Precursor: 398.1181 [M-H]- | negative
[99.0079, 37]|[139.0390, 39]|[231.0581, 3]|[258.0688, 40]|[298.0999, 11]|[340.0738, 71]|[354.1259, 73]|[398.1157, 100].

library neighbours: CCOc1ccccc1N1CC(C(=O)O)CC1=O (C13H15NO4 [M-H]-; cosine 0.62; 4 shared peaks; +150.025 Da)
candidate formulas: C11H23FN7O4PS (0.0 ppm), C20H21N3O4S (+0.2 ppm), C13H21N9O2S2 (-1.5 ppm), C9H21ClF3N7O5 (+2.2 ppm), C14H22N7O3PS (+2.8 ppm); 79 CHNOPSFCl formulas within 5 ppm
formula: C20H21N3O4S
precursor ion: C20H20N3O4S-
groups: lactone, amide, methoxy, benzene ring, indole, thiazole
smiles: COc1ccc2[nH]c(C)c(-c3csc(NC(=O)C4CC(=O)OC4(C)C)n3)c2c1
instrument: Orbitrap ID-X
collision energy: 20% (normalized)
